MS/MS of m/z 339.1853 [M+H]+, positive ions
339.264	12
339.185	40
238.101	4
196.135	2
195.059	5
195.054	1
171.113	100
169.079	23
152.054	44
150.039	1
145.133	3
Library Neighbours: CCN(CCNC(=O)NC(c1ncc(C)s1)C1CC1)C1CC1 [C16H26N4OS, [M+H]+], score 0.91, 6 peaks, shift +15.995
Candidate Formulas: C16H26N4O2S (+1.1 ppm), C11H27ClN8S (+3.6 ppm), C9H23FN10OS (+5.7 ppm), C17H27N2O3P (+6.2 ppm), C14H25F3N4S (+8.3 ppm); 35 CHNOPSFCl formulas within 10 ppm
Formula: C16H26N4O2S
Groups: tertiary amine; urea; thiazole
Smiles: Cc1cnc(C(NC(=O)NCCN2CCCOCC2)C2CC2)s1
Instrument: Bruker timsTOF Pro 2
Collision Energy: 20 eV
Ccs: 183.8
